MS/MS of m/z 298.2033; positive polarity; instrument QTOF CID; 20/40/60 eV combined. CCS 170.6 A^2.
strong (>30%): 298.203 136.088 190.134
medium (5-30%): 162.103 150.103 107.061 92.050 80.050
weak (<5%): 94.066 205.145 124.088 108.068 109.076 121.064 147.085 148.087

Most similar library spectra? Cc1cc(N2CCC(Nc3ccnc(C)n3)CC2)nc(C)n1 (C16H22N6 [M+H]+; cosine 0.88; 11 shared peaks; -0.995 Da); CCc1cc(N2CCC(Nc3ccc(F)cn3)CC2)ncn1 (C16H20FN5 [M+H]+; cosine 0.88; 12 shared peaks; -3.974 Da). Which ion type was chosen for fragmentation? [M+H]+. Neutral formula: C17H23N5. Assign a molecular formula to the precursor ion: C17H24N5+. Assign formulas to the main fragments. 190.134 C11H16N3+, 162.103 C9H12N3+, 150.103 C8H12N3+, 136.088 C7H10N3+, 107.061 C6H7N2+. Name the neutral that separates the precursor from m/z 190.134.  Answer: C6H8N2. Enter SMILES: c1(CC)cc(N2CCC(NCc3cccnc3)CC2)ncn1.
